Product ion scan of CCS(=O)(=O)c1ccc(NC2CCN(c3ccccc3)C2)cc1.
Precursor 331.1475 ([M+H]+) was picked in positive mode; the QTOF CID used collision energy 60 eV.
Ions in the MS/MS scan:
77.039 100 "C6H5+", 91.054 20 "C7H7+", 104.050 57 "C7H6N+", 106.065 19 "C7H8N+", 118.066 16 "C8H8N+", 130.065 17 "C9H8N+", 144.081 21 "C10H10N+", 146.097 27 "C10H12N+"
CCS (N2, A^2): 185.2
